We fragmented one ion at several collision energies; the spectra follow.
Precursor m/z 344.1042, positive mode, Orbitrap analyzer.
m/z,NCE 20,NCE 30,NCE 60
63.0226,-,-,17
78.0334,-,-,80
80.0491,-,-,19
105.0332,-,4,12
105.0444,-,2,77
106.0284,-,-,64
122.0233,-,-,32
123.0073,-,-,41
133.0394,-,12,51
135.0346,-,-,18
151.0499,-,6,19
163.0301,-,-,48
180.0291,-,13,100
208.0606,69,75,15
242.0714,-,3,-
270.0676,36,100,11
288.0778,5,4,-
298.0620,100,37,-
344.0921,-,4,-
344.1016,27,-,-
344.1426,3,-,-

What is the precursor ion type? [M+H]+. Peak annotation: 298.0620 C15H9FN3O3+, 270.0676 C14H9FN3O2+, 163.0301 C8H4FN2O+, 135.0346 C7H4FN2+, 122.0233 C6H4NO2+, 106.0284 C6H4NO+, 80.0491 C5H6N+, 78.0334 C5H4N+. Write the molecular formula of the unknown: C17H14FN3O4. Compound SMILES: CCOC(=O)Cn1cc(-c2nc(-c3ccccc3F)no2)ccc1=O.
